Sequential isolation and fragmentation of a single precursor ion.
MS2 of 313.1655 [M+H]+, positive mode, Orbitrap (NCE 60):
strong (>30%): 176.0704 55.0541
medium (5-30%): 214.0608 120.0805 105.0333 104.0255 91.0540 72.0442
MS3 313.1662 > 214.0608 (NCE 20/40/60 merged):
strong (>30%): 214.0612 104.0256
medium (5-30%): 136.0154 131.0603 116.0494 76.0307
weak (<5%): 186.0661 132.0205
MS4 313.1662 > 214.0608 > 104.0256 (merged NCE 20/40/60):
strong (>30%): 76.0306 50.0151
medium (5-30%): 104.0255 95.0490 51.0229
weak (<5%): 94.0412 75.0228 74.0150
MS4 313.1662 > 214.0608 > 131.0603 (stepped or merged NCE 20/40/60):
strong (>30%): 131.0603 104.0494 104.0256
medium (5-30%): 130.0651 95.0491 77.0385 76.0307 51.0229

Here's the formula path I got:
C17H21N4O2+ -(C6H13N)-> C11H8N3O2+ -(C4H4N3O)-> C7H4O+
C17H21N4O2+ -(C6H13N)-> C11H8N3O2+ -(C3HNO2)-> C8H7N2+
Best-fit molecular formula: C17H20N4O2. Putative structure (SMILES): CN(C)C(=O)c1ccc(C(=O)Nc2cnn(CC3CC3)c2)cc1.
